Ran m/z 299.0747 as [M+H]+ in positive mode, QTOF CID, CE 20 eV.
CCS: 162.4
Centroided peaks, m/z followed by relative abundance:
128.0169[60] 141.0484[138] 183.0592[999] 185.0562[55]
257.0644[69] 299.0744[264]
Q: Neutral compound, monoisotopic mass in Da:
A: 298.0671
Q: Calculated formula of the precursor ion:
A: C10H15N6OS2+
Q: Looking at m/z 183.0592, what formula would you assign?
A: C8H11N2OS+
Q: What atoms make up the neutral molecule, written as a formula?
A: C10H14N6OS2
Q: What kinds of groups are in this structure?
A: amide, thioether, thiazole
Q: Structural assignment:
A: s1cc(CSc2nnc(N)[nH]2)nc1N(CC)C(C)=O
